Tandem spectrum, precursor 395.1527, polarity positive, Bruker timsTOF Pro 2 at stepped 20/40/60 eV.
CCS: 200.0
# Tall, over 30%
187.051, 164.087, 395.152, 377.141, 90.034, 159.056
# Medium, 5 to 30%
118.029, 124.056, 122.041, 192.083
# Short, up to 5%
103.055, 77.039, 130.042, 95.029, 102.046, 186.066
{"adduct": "[M+H]+", "neutral_mass": "394.1441", "formula": "C21H19FN4O3", "precursor_ion": "C21H20FN4O3+", "smiles": "Cc1nnc(-c2cccc(C(=O)NC3CCCN(c4ccccc4F)C3=O)c2)o1"}
